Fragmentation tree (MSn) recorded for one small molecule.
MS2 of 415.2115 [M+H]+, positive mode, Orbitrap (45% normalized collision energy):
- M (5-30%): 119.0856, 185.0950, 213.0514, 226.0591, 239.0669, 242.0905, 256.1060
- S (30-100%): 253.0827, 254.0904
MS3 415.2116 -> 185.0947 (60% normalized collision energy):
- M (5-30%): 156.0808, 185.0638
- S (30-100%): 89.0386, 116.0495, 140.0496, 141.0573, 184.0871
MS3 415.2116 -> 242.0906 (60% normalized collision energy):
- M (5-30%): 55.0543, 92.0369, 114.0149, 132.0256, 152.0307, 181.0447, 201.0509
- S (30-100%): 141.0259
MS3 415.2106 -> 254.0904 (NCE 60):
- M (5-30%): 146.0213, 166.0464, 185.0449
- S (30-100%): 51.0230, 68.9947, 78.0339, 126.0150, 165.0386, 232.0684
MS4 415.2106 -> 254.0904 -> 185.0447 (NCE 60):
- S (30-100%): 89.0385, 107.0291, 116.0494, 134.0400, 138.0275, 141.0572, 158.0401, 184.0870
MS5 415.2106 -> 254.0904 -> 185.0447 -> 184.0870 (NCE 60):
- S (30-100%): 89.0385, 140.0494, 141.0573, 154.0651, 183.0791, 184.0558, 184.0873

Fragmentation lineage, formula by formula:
C23H26F3N4+ -(C12H15F3N)-> C11H11N3+
C23H26F3N4+ -(C12H15N)-> C11H11F3N3+
C23H26F3N4+ -(C11H15N)-> C12H11F3N3+
1. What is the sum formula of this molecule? C23H25F3N4
2. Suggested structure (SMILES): FC(F)(F)c1c(CN2CCC(c3ccccc3)CC2)ccn2c(CC3CC3)nnc12
